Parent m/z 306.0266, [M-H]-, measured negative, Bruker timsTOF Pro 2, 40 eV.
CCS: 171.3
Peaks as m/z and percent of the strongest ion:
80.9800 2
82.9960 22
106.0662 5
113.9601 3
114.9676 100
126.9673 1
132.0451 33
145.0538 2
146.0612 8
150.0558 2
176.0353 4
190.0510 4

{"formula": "C14H13NO3S2", "groups": "carboxylic acid; amide; thioether; benzene ring; thiophene", "smiles": "Cc1cc(C(=O)O)ccc1NC(=O)CSc1cccs1", "name": "3-methyl-4-[2-(thiophen-2-ylsulfanyl)acetamido]benzoic acid"}
